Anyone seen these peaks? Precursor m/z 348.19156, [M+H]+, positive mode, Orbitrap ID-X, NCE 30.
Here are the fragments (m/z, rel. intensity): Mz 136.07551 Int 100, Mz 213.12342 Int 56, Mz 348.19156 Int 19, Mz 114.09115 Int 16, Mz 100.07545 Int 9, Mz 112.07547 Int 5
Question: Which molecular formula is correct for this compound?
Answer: C18H25N3O4
Question: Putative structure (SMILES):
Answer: COc1ccccc1N1CC(C(=O)NCC2CN(C)CCO2)CC1=O
